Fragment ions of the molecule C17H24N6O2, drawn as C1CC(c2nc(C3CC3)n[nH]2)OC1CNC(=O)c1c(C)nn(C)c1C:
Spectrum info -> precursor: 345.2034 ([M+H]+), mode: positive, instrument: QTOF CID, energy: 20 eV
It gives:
mz,intensity,formula
111.093,6,C6H11N2+
137.072,100,C7H9N2O+
192.114,6,C10H14N3O+
235.120,15,C11H15N4O2+
327.194,3,C17H23N6O+
345.204,99,C17H25N6O2+
